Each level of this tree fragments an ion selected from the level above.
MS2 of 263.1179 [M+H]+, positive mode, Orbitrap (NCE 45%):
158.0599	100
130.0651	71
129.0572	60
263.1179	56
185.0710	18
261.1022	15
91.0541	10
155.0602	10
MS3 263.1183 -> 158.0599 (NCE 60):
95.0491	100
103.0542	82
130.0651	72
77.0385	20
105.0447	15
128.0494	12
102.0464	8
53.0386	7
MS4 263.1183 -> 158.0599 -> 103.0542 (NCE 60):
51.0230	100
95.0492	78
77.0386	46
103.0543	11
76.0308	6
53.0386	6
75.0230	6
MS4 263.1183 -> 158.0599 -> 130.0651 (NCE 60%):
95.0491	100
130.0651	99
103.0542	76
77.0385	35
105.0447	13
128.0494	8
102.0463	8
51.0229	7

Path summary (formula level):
C17H15N2O+ -(C7H7N)-> C10H8NO+ -(C2HNO)-> C8H7+
C17H15N2O+ -(C7H7N)-> C10H8NO+ -(CO)-> C9H8N+
Question: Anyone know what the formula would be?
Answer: C17H14N2O
Question: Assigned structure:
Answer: c1ccc(CNC(=O)c2ccc3ncccc3c2)cc1
Question: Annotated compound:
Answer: N-benzylquinoline-6-carboxamide
